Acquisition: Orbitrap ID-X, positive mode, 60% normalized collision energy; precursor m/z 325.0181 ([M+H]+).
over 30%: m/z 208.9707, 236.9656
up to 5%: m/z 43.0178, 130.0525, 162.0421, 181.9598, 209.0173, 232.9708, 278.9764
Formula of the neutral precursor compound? C13H13BrN2O3. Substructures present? ester, amide, benzene ring, indole, aryl bromide. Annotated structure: CCOC(=O)c1[nH]c2ccc(Br)cc2c1NC(C)=O.
